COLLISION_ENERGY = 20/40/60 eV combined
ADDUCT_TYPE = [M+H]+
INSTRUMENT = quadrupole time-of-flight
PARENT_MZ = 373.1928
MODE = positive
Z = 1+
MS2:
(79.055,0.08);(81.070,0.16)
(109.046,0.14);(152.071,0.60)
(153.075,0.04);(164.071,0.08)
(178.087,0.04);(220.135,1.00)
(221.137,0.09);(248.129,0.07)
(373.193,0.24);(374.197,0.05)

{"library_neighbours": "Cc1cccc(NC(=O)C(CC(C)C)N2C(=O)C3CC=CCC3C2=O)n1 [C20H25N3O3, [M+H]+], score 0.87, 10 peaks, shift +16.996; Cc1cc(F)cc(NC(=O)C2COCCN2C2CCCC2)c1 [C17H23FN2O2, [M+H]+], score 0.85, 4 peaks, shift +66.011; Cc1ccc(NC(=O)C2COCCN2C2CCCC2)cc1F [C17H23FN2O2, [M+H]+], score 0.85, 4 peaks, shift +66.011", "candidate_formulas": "C13H27ClF2N6O2 (+0.8 ppm), C21H25FN2O3 (+1.6 ppm), C16H31F3N2S2 (-6.9 ppm), C11H29N6O6P (-8.3 ppm); 71 CHNOPSFCl formulas within 10 ppm", "formula": "C21H25FN2O3", "fragments": "248.129 C14H18NO3+, 109.046 C7H6F+, 81.070 C6H9+, 79.055 C6H7+", "smiles": "CC(C)CC(C(=O)NCc1ccccc1F)N1C(=O)C2CC=CCC2C1=O", "name": "2-(1,3-dioxo-2,3,3a,4,7,7a-hexahydro-1H-isoindol-2-yl)-N-[(2-fluorophenyl)methyl]-4-methylpentanamide"}
